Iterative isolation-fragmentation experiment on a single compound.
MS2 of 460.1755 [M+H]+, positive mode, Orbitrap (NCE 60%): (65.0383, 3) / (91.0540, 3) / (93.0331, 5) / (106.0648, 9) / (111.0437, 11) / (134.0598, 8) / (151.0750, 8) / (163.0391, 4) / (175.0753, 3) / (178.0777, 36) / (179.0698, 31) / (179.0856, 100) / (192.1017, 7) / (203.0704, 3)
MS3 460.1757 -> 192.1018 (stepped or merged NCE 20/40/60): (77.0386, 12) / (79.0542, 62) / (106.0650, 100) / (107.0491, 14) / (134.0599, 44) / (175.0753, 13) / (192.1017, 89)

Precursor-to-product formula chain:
C27H26NO6+ -(C16H12O4)-> C11H14NO2+
Formula: C27H25NO6
Smiles: CC1(C)Oc2ccc(CC(NC(=O)OCC3c4ccccc4-c4ccccc43)C(=O)O)cc2O1
Name: Fmoc-DOPA(acetonide)-OH
